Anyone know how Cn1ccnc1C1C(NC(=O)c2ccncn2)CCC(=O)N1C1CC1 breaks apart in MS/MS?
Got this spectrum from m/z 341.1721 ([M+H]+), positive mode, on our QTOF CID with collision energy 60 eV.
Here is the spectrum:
176.082 (100) <C9H10N3O+>
204.077 (33) <C10H10N3O2+>
162.067 (28) <C8H8N3O+>
133.077 (27) <C8H9N2+>
148.088 (18) <C8H10N3+>
134.074 (18)
150.067 (16) <C7H8N3O+>
95.061 (15) <C5H7N2+>
83.061 (10) <C4H7N2+>
79.030 (10) <C4H3N2+>
123.056 (10)
120.069 (8) <C7H8N2+>
Collision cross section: 179.5
